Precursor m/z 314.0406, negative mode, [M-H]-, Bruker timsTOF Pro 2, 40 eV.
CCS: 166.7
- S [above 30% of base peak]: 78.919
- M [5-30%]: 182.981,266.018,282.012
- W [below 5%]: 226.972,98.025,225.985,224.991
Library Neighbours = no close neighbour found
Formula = C13H18BrNO3
Rdbe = 5
Smiles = Cc1cc(C(=O)NC(C)(CO)CO)c(C)cc1Br
